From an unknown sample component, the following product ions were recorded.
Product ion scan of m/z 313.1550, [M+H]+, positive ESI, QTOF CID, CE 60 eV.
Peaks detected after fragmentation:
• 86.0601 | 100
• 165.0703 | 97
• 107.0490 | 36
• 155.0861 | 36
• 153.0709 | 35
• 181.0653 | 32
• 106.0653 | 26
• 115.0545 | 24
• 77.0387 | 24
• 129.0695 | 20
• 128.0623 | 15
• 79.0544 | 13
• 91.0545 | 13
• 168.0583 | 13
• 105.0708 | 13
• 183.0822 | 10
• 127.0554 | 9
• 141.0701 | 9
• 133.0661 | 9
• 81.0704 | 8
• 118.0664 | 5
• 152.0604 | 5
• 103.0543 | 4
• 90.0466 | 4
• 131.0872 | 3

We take [M+H]+, so the intact neutral weighs 313.1550 - 1.0073 = 312.1477 Da.
Taking C18H20N2O3 from the 37 candidates at 10 ppm (+1.1 ppm error, RDBE 10).
Breaking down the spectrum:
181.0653 C13H9O+, loss of C5H12N2O2
165.0703 C13H9+, loss of C5H12N2O3
155.0861 C12H11+, loss of C6H10N2O3
153.0709 C12H9+, loss of C6H12N2O3
107.0490 C7H7O+, loss of C11H14N2O2
106.0653 C7H8N+, loss of C11H13NO3
86.0601 C4H8NO+, loss of C14H13NO2
79.0544 C6H7+, loss of C12H14N2O3
77.0387 C6H5+, loss of C12H16N2O3; phenyl
Structural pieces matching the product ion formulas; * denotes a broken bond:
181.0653 *C(Oc1ccccc1)c1ccccc1
86.0601 *CCCC(N)=O
In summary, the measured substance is NC(=O)CCCNC(=O)C(Oc1ccccc1)c1ccccc1, of composition C18H20N2O3.
